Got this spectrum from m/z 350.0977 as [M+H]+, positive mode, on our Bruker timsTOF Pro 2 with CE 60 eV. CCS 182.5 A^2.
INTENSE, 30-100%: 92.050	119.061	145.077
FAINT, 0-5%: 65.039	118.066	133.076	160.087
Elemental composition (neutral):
C16H16FN3O3S
Equivalents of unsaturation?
10
Q: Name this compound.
3-fluoro-4-methoxy-N-({7-methylimidazo[1,2-a]pyridin-2-yl}methyl)benzene-1-sulfonamide
Tentative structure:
COc1ccc(S(=O)(=O)NCc2cn3ccc(C)cc3n2)cc1F
